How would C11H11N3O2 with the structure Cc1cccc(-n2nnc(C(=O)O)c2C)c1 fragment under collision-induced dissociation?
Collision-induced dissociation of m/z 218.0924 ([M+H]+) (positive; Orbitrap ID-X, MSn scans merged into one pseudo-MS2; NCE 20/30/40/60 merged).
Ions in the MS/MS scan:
peak_mz: 91.054; 132.081; 144.081; 65.038; 172.076; 218.093; 143.073; 109.065
I: 100; 97; 92; 70; 52; 41; 28; 22
label: C7H7+; -; -; -; -; C11H12N3O2+; -; -
